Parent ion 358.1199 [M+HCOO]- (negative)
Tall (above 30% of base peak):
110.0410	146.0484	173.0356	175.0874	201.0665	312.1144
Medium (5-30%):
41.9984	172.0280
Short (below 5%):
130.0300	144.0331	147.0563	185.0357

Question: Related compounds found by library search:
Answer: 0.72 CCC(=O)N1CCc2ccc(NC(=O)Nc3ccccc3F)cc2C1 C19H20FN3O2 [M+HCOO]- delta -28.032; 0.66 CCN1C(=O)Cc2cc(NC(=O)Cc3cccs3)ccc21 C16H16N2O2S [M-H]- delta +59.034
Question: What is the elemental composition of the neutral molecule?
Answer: C17H16FN3O2
Question: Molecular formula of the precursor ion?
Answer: C18H17FN3O4-
Question: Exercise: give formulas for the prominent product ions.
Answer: 312.1144 C17H15FN3O2-, 201.0665 C11H9N2O2-, 175.0874 C10H11N2O-, 173.0356 C9H5N2O2-, 146.0484 C8H6N2O-
Question: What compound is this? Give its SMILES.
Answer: c1(NC(=O)Nc2ccc3c(c2)CC(=O)N3CC)ccc(F)cc1
Question: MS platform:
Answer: Orbitrap ID-X, MSn scans merged into one pseudo-MS2
Question: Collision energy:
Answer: stepped or merged NCE 15/20/40/60
